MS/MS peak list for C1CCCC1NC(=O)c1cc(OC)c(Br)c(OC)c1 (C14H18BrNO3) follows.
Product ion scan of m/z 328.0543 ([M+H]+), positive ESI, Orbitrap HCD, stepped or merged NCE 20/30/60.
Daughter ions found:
69.0696 = 10, 78.0460 = 2, 94.0410 = 3, 95.0488 = 3, 108.0566 = 6, 109.0644 = 11, 137.0595 = 2, 138.0673 = 64, 165.0546 = 3, 171.9518 = 5, 181.0732 = 2, 201.9624 = 60, 216.9860 = 62, 232.9812 = 2, 242.9651 = 14, 259.9915 = 45, 328.0538 = 100
